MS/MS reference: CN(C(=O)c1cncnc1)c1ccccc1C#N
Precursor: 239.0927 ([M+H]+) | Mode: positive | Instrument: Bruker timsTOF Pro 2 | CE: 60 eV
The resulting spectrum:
77.039 486 = C6H5+ / 102.034 819 = C7H4N+ / 104.050 535 = C7H6N+ / 115.043 702 = C8H5N+ /
116.038 680 = C7H4N2+ / 116.050 522 = C8H6N+ / 142.054 1000 = C9H6N2+ / 144.033 550 = C8H4N2O+
